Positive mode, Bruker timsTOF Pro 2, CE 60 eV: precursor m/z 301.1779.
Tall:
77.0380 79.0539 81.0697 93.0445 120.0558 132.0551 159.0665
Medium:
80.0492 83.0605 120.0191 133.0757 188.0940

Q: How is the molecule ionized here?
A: [M+H]+
Q: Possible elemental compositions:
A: C15H20N6O (+2.5 ppm), C10H26FN4O3P (-6.8 ppm), C9H25ClN6O3 (+9.9 ppm); 22 CHNOPSFCl formulas within 10 ppm
Q: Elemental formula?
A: C15H20N6O
Q: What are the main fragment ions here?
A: 159.0665 C8H7N4+; 120.0558 C6H6N3+; 81.0697 C6H9+; 79.0539 C6H7+; 77.0380 C6H5+
Q: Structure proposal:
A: Cc1nccn1-c1cncc(N2CC(C(N)=O)CCC2C)n1
